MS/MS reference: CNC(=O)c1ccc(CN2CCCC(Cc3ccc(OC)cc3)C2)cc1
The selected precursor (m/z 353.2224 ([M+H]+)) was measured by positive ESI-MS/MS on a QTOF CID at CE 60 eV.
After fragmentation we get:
120.081 999
91.055 60
121.066 60
107.050 55
90.047 54
118.042 46
119.074 38
77.040 37
148.077 30
